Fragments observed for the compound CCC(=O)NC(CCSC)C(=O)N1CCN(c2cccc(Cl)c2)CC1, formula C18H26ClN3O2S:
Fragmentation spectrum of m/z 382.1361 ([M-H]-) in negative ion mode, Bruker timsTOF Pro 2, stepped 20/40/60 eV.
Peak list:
mass/charge;relative abundance;annotation
326.111;100;C15H21ClN3OS-
195.069;95;C10H12ClN2-
382.137;55;C18H25ClN3O2S-
186.059;29;C8H12NO2S-
278.107;28;C14H17ClN3O-
225.081;17;
186.096;13;C9H16NOS-
126.010;8;C6H5ClN-
Ion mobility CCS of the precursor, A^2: 197.5
